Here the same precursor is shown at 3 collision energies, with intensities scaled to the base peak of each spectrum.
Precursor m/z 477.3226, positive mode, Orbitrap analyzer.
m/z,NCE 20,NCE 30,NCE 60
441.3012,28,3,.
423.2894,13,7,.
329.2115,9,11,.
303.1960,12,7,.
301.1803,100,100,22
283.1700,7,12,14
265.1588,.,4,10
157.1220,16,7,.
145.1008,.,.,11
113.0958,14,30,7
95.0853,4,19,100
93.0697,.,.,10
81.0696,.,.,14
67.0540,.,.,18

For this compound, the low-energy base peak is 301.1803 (C19H25O3+) and the high-energy base peak is 95.0853 (C7H11+).
Adduct	[M+H-H2O]+
Fragments	441.3012 C28H41O4+; 423.2894 C28H39O3+; 329.2115 C21H29O3+; 303.1960 C19H27O3+; 301.1803 C19H25O3+; 283.1700 C19H23O2+; 265.1588 C19H21O+; 157.1220 C9H17O2+
Formula	C28H46O7
Smiles	CC(CC(O)C(C)(O)C1CCC2(O)C3=CC(=O)C4CC(O)C(O)CC4(C)C3CCC12C)C(C)(C)O
Name	Makisteron-A
